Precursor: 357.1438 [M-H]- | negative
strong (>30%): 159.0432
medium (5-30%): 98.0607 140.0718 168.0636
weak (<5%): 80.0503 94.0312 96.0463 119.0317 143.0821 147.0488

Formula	C17H21F3N2O3
Fragments	168.0636 C9H8F2N-; 159.0432 C8H6F3-; 147.0488 C9H6FN-; 140.0718 C7H10NO2-; 98.0607 C5H8NO-
Groups	amide, alcohol, benzene ring, piperidine, trifluoromethyl
Smiles	C1CCN(C(C)=O)CC1(O)C(=O)NCc1ccc(C(F)(F)F)cc1C
Instrument	Bruker timsTOF Pro 2
Collision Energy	60 eV
Ccs	184.5
